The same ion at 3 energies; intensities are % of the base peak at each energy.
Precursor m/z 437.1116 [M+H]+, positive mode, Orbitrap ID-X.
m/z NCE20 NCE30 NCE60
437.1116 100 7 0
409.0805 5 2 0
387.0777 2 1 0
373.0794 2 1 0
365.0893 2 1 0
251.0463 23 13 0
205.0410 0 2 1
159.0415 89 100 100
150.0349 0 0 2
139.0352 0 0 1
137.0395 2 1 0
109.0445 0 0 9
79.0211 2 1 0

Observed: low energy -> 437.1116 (C21H17F4N2O4+) base peak; high energy -> 159.0415 (C8H6F3+) base peak.
Propose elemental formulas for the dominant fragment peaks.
251.0463 C11H8FN2O4+; 159.0415 C8H6F3+
Molecular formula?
C21H16F4N2O4
Report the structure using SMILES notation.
CCOC(=O)c1nn(-c2ccc(F)cc2)c(=O)cc1OCc1cccc(C(F)(F)F)c1
